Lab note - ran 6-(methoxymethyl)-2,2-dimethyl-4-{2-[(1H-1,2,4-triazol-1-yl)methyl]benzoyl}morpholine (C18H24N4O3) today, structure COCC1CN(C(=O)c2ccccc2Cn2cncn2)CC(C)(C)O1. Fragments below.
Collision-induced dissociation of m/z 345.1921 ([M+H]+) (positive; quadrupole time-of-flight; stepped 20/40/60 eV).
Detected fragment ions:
{91.0550, 10.6} / {116.0503, 2.9} / {119.0500, 16.8} / {132.0455, 3.6} / {134.0611, 6.7} / {146.0610, 13.1} / {159.0561, 9.4} / {172.0765, 2.4} / {186.0670, 42.0} / {188.1075, 4.4} / {276.1600, 100.0} / {345.1927, 17.2}
